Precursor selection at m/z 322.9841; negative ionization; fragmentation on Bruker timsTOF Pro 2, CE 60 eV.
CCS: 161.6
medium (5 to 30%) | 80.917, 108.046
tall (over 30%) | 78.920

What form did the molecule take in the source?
[M-H]-
Exact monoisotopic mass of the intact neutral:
323.9910
MolecularFormula:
C13H10BrFN2O2
Key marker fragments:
78.920 = bromide
Substructures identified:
amide, benzene ring, pyridine, aryl fluoride, aryl bromide
Connectivity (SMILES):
Cc1ccc(C(=O)Nc2ccc(F)c(Br)c2)c(=O)[nH]1
